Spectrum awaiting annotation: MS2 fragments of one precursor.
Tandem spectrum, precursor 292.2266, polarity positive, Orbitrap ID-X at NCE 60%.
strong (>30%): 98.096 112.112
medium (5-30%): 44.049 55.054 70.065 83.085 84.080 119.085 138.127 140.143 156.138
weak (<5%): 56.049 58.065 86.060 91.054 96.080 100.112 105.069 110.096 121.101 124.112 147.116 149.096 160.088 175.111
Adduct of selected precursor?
[M+H]+
Which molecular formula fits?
C18H29NO2
Propose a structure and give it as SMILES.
Cc1cc(C)c(C)c(OCC(O)CN2CCCCC2C)c1
